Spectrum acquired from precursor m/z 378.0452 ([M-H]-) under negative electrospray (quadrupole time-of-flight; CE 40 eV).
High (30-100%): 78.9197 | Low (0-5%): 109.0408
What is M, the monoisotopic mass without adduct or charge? 379.0532
Elemental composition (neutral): C16H18BrN3O3
Can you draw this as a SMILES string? Cc1noc(C2CCCN(Cc3ccc(C(=O)O)cc3Br)C2)n1
